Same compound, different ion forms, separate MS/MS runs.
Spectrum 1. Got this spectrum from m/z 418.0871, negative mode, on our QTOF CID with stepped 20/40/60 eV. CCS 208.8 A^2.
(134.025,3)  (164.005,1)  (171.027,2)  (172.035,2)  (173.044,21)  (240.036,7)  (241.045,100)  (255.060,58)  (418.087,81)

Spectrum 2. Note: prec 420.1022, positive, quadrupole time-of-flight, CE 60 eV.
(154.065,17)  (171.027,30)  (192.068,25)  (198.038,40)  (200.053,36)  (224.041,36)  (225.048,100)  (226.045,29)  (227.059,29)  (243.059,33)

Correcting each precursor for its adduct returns 419.0944 from 418.0871 as [M-H]-; 419.0949 from 420.1022 as [M+H]+.
formula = C22H17N3O4S
fragments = from the [M-H]- precursor, 255.060 C14H11N2OS-, 241.045 C13H9N2OS-, 134.025 C7H4NO2-
smiles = Cc1sc2ncn(CC(=O)Nc3ccc4c(c3)OCO4)c(=O)c2c1-c1ccccc1
